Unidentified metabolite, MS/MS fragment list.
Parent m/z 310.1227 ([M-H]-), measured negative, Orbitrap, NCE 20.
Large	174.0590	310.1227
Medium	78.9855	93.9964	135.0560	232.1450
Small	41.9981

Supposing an [M-H]- ion, M works out to 310.1227 + 1.0073 = 311.1300 Da.
How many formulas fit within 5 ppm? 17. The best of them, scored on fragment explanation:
C14H21N3O3S -1.2 ppm, 100%
C12H15F2N7O -2.1 ppm, 70%
C8H22N7O2PS +2.1 ppm, 82%
C11H22FN3O4S -4.9 ppm, 57%
Result: C14H21N3O3S explains the most MS/MS signal at -1.2 ppm, RDBE 6.
What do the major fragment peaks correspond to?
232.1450 C13H18N3O-, loss of CH2O2S
174.0590 C7H12NO2S-, loss of C7H8N2O
135.0560 C7H7N2O-, loss of C7H13NO2S
93.9964 CH4NO2S-, loss of C13H16N2O
78.9855 CH3O2S-, loss of C13H17N3O
Note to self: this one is C1CC(CNC(=O)c2cccnc2C)CCN1S(C)(=O)=O, C14H21N3O3S.
